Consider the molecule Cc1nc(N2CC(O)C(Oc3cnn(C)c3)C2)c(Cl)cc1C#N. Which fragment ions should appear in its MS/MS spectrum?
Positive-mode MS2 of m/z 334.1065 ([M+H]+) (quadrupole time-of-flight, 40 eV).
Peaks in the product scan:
STRONG [30-100%]: 180.0331 [C8H7ClN3+] 192.0332 [C9H7ClN3+] 218.0487 [C11H9ClN3+] | MEDIUM [5-30%]: 99.0559 [C4H7N2O+] 151.0064 [C7H4ClN2+] 155.0610 156.0674 182.0720 [C11H8N3+] 183.0795 184.0869 [C11H10N3+] 191.0368 [C10H8ClN2+] 208.0648 [C10H11ClN3+] 210.0437 [C9H9ClN3O+] 220.0644 [C11H11ClN3+] | WEAK [0-5%]: 153.0217 [C7H6ClN2+] 167.0251 167.0466 168.0323 [C7H7ClN3+] 203.0344 204.0344
CCS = 181.8
